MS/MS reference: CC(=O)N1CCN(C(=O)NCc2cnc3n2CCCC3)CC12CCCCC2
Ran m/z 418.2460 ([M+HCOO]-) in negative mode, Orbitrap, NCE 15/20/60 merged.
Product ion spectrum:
418.2461	40
372.2403	179	C20H30N5O2-
195.1496	133	C11H19N2O-
58.0293	48	C2H4NO-
44.9977	999
